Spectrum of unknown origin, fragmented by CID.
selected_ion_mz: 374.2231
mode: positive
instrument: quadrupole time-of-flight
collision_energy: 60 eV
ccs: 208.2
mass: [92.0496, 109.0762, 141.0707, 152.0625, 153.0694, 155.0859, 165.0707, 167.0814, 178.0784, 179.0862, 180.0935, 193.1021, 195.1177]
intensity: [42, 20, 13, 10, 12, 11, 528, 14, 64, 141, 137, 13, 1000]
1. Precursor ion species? [M+H]+
2. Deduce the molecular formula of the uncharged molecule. C24H27N3O
3. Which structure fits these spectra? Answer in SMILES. Cc1cc(C)cc(-c2ccc(CNCCC(=O)NCc3ccccn3)cc2)c1
